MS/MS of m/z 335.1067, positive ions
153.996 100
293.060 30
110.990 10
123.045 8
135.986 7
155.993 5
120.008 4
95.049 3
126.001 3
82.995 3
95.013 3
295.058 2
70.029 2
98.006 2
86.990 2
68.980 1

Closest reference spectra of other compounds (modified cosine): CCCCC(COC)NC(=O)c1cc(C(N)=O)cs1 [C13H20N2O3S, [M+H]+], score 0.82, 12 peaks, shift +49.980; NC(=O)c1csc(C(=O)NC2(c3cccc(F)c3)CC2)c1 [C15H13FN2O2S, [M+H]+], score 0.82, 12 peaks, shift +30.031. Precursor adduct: [M+H]+. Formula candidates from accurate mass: C10H17F3N2O7 (+1.9 ppm), C16H18N2O4S (+2.1 ppm), C12H11F5N6 (+8.6 ppm), C11H16F2N6O2S (-8.8 ppm); 88 CHNOPSFCl formulas within 10 ppm. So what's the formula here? C16H18N2O4S. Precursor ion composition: C16H19N2O4S+. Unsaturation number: 9. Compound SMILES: COc1ccc(OC(C)C)c(NC(=O)c2cc(C(N)=O)cs2)c1. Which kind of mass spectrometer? Bruker timsTOF Pro 2. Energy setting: 20/40/60 eV combined. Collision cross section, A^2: 180.2.
